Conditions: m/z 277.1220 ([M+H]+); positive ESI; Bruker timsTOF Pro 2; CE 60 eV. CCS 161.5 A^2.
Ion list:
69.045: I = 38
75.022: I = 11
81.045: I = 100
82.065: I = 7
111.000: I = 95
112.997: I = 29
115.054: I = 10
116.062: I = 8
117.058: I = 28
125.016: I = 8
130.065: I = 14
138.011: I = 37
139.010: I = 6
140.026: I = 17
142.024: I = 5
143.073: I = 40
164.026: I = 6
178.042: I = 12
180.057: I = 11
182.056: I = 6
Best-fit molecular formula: C14H17ClN4
Tentative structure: Clc1cccc(N2CCC(NCc3ncc[nH]3)C2)c1
Name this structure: 1-(3-chlorophenyl)-N-[(1H-imidazol-2-yl)methyl]pyrrolidin-3-amine
